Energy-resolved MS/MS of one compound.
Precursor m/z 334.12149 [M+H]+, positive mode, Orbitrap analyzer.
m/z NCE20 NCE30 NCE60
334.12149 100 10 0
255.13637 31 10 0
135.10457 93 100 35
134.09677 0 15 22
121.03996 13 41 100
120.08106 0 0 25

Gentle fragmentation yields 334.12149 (C16H20N3O3S+) as the main ion, while stronger fragmentation makes 121.03996 (C6H5N2O+) the main ion.
1. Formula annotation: C16H19N3O3S
2. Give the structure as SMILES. Cc1ccc(C)cc1N(CC(=O)Nc1cccnc1)S(C)(=O)=O
3. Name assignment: 2-[2,5-dimethyl(methylsulfonyl)anilino]-N-(3-pyridinyl)acetamide
